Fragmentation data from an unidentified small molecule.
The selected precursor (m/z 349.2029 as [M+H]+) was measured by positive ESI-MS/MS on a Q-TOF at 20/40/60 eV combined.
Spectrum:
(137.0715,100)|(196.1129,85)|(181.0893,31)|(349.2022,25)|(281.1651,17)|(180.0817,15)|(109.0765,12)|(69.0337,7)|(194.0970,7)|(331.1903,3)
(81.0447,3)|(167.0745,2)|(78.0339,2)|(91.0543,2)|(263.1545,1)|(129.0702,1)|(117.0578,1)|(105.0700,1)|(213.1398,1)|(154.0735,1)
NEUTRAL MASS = 348.1950
FORMULA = C21H24N4O
GROUPS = amide, benzene ring, pyridine, pyrazole
SMILES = Cc1ccc(CC(NC(=O)CCCn2cccn2)c2ccccn2)cc1
